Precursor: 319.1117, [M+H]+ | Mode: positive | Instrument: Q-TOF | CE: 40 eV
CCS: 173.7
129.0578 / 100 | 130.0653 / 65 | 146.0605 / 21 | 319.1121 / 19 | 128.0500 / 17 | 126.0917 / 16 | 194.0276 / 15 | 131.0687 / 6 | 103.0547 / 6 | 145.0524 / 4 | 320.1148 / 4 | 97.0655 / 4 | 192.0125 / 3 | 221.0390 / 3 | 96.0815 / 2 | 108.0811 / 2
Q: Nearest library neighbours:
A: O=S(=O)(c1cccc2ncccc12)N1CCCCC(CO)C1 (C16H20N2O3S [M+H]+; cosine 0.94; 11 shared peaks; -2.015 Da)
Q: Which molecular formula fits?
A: C16H18N2O3S
Q: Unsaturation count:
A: 9
Q: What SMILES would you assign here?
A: O=S(=O)(c1cccc2ccncc12)N1CCC2(CCOC2)C1
